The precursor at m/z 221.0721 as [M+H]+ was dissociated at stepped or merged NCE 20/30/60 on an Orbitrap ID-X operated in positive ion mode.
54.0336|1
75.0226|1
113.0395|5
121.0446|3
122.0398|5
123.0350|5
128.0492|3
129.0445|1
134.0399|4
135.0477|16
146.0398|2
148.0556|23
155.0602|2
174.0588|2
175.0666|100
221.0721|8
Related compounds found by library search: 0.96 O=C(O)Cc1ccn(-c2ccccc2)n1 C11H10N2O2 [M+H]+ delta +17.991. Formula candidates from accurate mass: C11H9FN2O2 (+0.1 ppm), C12H13O2P (-2.2 ppm), C13H13ClO (-3.0 ppm); 6 CHNOPSFCl formulas within 5 ppm. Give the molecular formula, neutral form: C11H9FN2O2. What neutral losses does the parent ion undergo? CH2O2 (formic acid (or H2O + CO)) to 175.0666. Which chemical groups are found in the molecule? carboxylic acid; benzene ring; pyrazole; aryl fluoride. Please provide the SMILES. O=C(O)Cc1ccn(-c2ccc(F)cc2)n1. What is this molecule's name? 2-[1-(4-fluorophenyl)-1H-pyrazol-3-yl]acetic acid.
